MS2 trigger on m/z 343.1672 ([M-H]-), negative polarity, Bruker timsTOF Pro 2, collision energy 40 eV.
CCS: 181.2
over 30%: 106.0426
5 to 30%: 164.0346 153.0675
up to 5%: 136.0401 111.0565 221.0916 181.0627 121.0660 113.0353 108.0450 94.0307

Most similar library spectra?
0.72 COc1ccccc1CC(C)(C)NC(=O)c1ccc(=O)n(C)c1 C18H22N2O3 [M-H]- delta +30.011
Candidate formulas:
C19H24N2O4 (+2.5 ppm), C9H23ClF2N10 (-5.5 ppm), C14H30FO6P (-5.6 ppm), C16H28N2O4S (-7.3 ppm); 53 CHNOPSFCl formulas within 10 ppm
Chemical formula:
C19H24N2O4
If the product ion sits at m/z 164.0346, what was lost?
C11H17NO
Q: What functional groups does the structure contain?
amide, methoxy, benzene ring, furan
Inferred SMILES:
COc1ccccc1CC(C)(C)NC(=O)C(C)NC(=O)c1ccoc1
